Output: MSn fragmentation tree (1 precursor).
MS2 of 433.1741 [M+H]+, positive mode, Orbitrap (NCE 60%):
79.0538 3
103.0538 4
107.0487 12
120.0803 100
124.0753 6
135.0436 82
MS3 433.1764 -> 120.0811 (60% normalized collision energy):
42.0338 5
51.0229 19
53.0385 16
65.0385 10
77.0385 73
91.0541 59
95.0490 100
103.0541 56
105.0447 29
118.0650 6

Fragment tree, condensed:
C25H25N2O5+ -(C17H15NO5)-> C8H10N+
Formula	C25H24N2O5
Smiles	COc1cccc(NC(=O)C(Cc2ccccc2)NC(=O)C2COc3ccccc3O2)c1
Name	EiM08-08788
